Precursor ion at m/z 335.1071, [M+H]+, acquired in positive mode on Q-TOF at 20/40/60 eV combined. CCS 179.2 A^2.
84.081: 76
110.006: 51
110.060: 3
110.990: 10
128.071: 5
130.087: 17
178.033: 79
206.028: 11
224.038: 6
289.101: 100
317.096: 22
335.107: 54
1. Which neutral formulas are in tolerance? C12H17F2N4O3P (-2.4 ppm), C16H18N2O4S (+3.3 ppm), C8H14F4N6O4 (-4.3 ppm), C17H19FN2S2 (+7.3 ppm), C12H11F5N6 (+9.8 ppm); 91 CHNOPSFCl formulas within 10 ppm
2. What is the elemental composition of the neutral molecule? C16H18N2O4S
3. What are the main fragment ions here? 317.096 C16H17N2O3S+; 289.101 C15H17N2O2S+; 206.028 C10H8NO2S+; 178.033 C9H8NOS+; 130.087 C6H12NO2+; 128.071 C6H10NO2+; 110.060 C6H8NO+; 84.081 C5H10N+
4. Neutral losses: H2O (water) to 317.096, CH2O2 (formic acid (or H2O + CO)) to 289.101
5. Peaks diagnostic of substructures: 84.081 = tetrahydropyridinium (piperidine type)
6. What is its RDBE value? 9
7. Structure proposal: Cc1oc(-c2cccs2)nc1CC(=O)N1CCCCC1C(=O)O
